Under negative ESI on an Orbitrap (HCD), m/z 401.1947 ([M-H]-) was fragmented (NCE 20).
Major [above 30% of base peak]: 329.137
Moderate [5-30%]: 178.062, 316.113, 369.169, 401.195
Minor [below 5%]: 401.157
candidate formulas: C19H31F5OS (+1.0 ppm), C19H26N6O4 (+1.1 ppm), C13H35N6O2PS2 (+4.8 ppm); 49 CHNOPSFCl formulas within 5 ppm
formula: C19H26N6O4
precursor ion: C19H25N6O4-
fragments: 369.169 C18H21N6O3-, 329.137 C15H17N6O3-, 178.062 C8H8N3O2-
smiles: COCCCn1c(C(=O)NCCCn2ccnc2)cc2c(=O)n(C)c(=O)n(C)c21
